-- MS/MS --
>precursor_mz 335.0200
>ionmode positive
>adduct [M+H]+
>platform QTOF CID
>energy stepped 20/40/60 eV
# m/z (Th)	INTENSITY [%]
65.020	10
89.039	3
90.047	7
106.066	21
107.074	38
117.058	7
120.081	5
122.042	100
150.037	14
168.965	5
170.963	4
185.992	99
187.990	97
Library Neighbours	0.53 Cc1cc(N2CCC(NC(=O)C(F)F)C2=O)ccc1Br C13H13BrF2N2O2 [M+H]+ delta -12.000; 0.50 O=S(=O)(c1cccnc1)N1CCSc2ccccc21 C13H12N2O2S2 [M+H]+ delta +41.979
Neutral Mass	334.0128
Formula	C12H13BrF2N2O2
Groups	amide; benzene ring; aryl bromide
Smiles	Cc1cc(Br)ccc1NC(=O)CNC(=O)C(C)(F)F
